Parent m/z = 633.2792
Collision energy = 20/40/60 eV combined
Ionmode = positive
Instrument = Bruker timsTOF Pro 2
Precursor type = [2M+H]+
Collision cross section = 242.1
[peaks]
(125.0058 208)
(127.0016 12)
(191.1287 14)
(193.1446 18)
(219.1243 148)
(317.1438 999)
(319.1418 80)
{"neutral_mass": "316.1358", "precursor_ion": "C32H41N8O2S2+", "formula": "C16H20N4OS", "groups": "amide, piperidine, thiophene", "smiles": "Cc1ccsc1C(=O)N1CCC(c2nnc3n2CCC3)CC1", "name": "1-(3-methylthiophene-2-carbonyl)-4-{5H,6H,7H-pyrrolo[2,1-c][1,2,4]triazol-3-yl}piperidine"}
